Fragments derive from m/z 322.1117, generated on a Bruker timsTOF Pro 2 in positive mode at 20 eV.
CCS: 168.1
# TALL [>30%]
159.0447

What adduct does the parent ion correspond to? [M+H]+. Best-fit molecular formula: C16H19NO4S. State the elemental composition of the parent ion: C16H20NO4S+. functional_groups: amide, sulfone, benzene ring, furan. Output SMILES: Cc1oc2ccccc2c1C(=O)N(CCS(C)(=O)=O)C1CC1.
